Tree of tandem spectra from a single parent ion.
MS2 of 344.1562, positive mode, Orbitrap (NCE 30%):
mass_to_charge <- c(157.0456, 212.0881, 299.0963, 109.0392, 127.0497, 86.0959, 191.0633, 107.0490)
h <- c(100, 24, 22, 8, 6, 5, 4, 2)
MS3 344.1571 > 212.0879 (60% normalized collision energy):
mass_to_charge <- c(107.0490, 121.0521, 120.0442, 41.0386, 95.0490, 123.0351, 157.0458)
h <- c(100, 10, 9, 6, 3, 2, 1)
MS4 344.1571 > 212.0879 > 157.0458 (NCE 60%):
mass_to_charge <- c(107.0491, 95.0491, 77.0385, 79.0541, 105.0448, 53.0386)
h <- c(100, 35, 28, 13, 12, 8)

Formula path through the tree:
C19H20F2N3O+ -(C8H8N2)-> C11H12F2NO+ -(C3H5N)-> C8H7F2O+
1. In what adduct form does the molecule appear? [M+H]+
2. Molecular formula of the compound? C19H19F2N3O
3. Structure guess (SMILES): Cc1nc2ccccc2n1C1CN(Cc2ccc(OC(F)F)cc2)C1
